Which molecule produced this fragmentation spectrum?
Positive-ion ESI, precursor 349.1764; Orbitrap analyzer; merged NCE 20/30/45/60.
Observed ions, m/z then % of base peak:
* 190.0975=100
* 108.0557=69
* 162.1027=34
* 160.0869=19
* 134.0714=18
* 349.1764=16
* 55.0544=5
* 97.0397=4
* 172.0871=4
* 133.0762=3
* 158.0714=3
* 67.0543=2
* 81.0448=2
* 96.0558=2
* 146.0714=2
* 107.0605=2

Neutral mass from [M+H]+: 349.1764 - 1.0073 = 348.1691 Da.
Formula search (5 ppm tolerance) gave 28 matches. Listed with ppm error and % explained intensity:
C11H24N8O3S -0.2 ppm, 53%
C14H20F4N6 +1.6 ppm, 59%
C19H20N6O -2.1 ppm, 100%
C11H22ClFN10 -2.9 ppm, 88%
C12H25N6O4P +4.7 ppm, 53%
Looks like C19H20N6O is the answer: fragments fit, -2.1 ppm, RDBE 13.
Which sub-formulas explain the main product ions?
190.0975 C10H12N3O+, loss of C9H9N3
172.0871 C10H10N3+, loss of C9H11N3O
162.1027 C9H12N3+, loss of C10H9N3O
160.0869 C9H10N3+, loss of C10H11N3O
134.0714 C7H8N3+, loss of C12H13N3O
108.0557 C5H6N3+, loss of C14H15N3O
55.0544 C4H7+, loss of C15H14N6O
Answer: C19H20N6O, O=C(Nc1ccc(-c2cnc[nH]2)cc1)C1CCN(c2cnccn2)CC1
